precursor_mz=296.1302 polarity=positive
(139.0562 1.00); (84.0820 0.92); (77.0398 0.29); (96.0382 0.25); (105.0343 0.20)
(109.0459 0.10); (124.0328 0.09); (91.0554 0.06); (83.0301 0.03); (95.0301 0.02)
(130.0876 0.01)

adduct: [M+H]+
formula: C15H18FNO4
precursor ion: C15H19FNO4+
diagnostic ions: 109.0459 = fluorobenzyl, 84.0820 = tetrahydropyridinium (piperidine type)
smiles: COc1ccc(CC(=O)N2CCCCC2C(=O)O)cc1F
instrument: Bruker timsTOF Pro 2
collision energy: 60 eV
ccs: 168.2
